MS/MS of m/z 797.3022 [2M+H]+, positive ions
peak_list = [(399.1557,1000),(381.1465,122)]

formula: C21H22N2O6
instrument: Bruker timsTOF Pro 2
collision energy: 20 eV
ccs: 268.8
